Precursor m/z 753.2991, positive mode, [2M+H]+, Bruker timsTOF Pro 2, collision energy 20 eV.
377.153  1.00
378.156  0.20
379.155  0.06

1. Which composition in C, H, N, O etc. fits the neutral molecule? C19H24N2O4S
2. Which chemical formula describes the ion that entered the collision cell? C38H49N4O8S2+
